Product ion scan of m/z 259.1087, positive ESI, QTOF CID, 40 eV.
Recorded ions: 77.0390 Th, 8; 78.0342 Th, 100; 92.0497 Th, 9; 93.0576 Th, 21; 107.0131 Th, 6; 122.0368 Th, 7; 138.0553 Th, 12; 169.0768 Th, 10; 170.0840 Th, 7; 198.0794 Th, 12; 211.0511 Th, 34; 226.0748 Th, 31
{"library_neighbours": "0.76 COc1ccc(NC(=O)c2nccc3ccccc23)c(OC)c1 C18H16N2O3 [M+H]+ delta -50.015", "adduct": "[M+H]+", "neutral_mass": "258.1004", "candidate_formulas": "C14H14N2O3 (+3.8 ppm), C14H14F4 (-6.7 ppm), C9H15ClN6O (+7.1 ppm); 25 CHNOPSFCl formulas within 10 ppm", "formula": "C14H14N2O3", "fragments": "226.0748 C13H10N2O2+, 211.0511 C12H7N2O2+, 78.0342 C5H4N+", "smiles": "COc1ccc(OC)c(NC(=O)c2ccccn2)c1"}
